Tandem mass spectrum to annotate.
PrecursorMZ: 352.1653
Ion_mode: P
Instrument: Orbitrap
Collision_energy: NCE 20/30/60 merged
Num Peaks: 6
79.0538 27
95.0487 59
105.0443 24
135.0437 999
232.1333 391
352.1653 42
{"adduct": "[M+H]+", "precursor_ion": "C20H22N3O3+", "diagnostic_ions": "135.0437 = methylenedioxybenzyl or methoxybenzoyl", "formula": "C20H21N3O3", "rdbe": "12", "smiles": "COc1ccccc1C(=O)N1CCCC(COc2cc(C#N)ccn2)C1"}
